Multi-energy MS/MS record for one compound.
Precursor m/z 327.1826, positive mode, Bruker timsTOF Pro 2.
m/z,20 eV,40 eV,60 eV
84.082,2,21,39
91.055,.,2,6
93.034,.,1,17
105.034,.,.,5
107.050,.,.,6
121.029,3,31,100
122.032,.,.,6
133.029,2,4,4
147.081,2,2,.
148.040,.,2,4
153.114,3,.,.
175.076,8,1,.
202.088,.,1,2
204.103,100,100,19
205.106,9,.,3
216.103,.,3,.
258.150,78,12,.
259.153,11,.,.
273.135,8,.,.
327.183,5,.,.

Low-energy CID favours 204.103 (C12H14NO2+), whereas high-energy CID favours 121.029 (C7H5O2+).
1. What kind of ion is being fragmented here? [M+H]+
2. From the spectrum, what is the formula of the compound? C18H22N4O2
3. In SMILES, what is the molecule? O=C(c1ccccc1OCC1CC1)N1CCCC1Cn1cncn1
